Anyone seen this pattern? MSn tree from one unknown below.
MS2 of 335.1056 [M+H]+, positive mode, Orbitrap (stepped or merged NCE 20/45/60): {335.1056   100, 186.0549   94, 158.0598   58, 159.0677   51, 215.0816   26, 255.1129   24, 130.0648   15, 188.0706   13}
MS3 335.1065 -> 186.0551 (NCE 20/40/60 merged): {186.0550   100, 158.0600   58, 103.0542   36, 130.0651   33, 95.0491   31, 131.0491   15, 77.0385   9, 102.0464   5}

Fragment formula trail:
C16H19N2O4S+ -(C5H11NO2S)-> C11H8NO2+
Question: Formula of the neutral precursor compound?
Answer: C16H18N2O4S
Question: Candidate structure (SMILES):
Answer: Cc1nc(-c2ccco2)ccc1C(=O)N1CCC(S(C)(=O)=O)C1
